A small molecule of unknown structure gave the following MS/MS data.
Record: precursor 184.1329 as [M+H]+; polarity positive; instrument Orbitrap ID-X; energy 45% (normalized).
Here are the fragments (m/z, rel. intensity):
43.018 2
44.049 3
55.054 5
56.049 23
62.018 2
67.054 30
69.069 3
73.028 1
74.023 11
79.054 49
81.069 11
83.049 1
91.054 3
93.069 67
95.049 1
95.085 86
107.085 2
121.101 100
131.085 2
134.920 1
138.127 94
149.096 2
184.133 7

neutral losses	CH2O2 (formic acid (or H2O + CO)) to 138.127
formula	C10H17NO2
groups	carboxylic acid, secondary amine, piperidine
smiles	O=C(O)C1CCC2CCCCC2N1
name	decahydroquinoline-2-carboxylic acid
